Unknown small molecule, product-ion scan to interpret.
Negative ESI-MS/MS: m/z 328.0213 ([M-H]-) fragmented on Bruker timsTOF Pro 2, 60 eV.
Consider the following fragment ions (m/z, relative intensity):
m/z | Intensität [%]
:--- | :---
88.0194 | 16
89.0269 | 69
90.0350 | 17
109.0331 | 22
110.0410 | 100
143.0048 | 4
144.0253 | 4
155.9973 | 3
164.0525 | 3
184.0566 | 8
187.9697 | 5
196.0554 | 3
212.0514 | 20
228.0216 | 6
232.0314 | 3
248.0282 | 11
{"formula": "C14H13ClFNO3S", "smiles": "COc1cc(C)c(Cl)cc1S(=O)(=O)Nc1ccccc1F", "name": "5-chloro-N-(2-fluorophenyl)-2-methoxy-4-methylbenzene-1-sulfonamide"}
